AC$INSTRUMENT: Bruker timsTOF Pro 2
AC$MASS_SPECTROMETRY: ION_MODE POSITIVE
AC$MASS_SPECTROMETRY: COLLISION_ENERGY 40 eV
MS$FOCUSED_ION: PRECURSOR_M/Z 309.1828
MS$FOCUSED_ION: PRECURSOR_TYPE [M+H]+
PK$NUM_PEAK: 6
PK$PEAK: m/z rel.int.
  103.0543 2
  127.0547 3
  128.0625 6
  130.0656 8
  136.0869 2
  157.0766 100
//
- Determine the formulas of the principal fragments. 157.0766 C10H9N2+; 130.0656 C9H8N+; 128.0625 C10H8+; 127.0547 C10H7+
- The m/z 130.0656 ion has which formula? C9H8N+
- Which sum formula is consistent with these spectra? C17H20N6
- Hydrogen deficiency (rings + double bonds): 11
- Assigned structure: Cc1nc2n(n1)CC(NCc1ccc(-n3cccn3)cc1)CC2
